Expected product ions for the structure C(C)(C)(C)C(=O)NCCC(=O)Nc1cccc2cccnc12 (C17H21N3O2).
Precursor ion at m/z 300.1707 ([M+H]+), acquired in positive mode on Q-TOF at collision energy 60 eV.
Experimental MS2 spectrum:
strong (>30%): 128.050 [C9H6N+] 145.077 [C9H9N2+] 181.076 [C12H9N2+]
medium (5-30%): 72.044 [C3H6NO+] 101.039 102.092 [C5H12NO+] 118.065 144.069 [C9H8N2+] 155.061 [C10H7N2+] 157.077 [C10H9N2+]
weak (<5%): 77.039 [C6H5+] 91.055 117.058 169.077 [C11H9N2+] 180.068 [C12H8N2+]
